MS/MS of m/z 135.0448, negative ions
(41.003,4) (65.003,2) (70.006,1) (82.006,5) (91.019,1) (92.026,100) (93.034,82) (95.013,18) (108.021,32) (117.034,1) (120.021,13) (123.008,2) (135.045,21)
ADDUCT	[M-H]-
NEUTRAL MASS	136.0524
FORMULA	C8H8O2
PRECURSOR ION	C8H7O2-
FRAGMENTS	120.021 C7H4O2-; 93.034 C6H5O-; 92.026 C6H4O-
RDBE	5
CLASS	Organic oxygen compounds > Organooxygen compounds > Carbonyl compounds
GROUPS	ketone; phenol; benzene ring
SMILES	c1cc(C(C)=O)ccc1O
NAME	4'-Hydroxyacetophenone
MAIN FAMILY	Asteraceae
INSTRUMENT	Orbitrap ID-X
COLLISION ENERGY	NCE 45%
